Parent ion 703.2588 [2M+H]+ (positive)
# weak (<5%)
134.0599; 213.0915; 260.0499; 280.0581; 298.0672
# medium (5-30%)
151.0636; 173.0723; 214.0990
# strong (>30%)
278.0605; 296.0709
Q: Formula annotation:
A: C16H21N3O4S
Q: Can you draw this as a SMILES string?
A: Cc1cccc(C(=O)OC(C)(C)C)c1NS(=O)(=O)c1ccn(C)n1
Q: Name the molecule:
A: tert-butyl 3-methyl-2-(1-methyl-1H-pyrazole-3-sulfonamido)benzoate
Q: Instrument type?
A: Bruker timsTOF Pro 2
Q: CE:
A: 20/40/60 eV combined
Q: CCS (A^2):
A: 244.0
